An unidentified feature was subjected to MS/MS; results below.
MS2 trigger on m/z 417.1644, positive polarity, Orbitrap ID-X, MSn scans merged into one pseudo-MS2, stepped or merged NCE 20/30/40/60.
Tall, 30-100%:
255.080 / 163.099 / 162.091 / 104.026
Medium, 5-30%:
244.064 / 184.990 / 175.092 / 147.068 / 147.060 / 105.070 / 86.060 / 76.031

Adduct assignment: [M+H-H2O]+
Give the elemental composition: C22H27FN2O4S
What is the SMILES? CCN(C)C(=O)c1cccc(S(=O)(=O)N2CCC(O)(Cc3ccccc3F)CC2)c1
